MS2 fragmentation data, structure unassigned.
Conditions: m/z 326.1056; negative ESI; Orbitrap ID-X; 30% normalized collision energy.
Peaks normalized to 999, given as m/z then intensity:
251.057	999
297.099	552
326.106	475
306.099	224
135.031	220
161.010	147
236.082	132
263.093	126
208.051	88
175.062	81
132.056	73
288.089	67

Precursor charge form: [M-H]-
If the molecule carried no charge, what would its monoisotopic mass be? 327.1132
What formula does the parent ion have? C16H13FN5O2-
Product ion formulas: 306.099 C16H12N5O2-, 288.089 C16H10N5O-, 251.057 C13H7N4O2-, 161.010 C6HN4O2-, 135.031 C5H3N4O-
Fragment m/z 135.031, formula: C5H3N4O-
Neutral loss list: FH (hydrogen fluoride) to 306.099
Elemental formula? C16H14FN5O2
Equivalents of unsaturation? 12
Can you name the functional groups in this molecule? amide; benzene ring; pyrazole; pyrimidine; aryl fluoride
Compound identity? N-cyclopropyl-N-[(2-fluorophenyl)methyl]-7-oxo-1H,6H,7H-pyrazolo[4,3-d]pyrimidine-3-carboxamide
Proposed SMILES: O=C(c1[nH]nc2c(=O)[nH]cnc12)N(Cc1ccccc1F)C1CC1
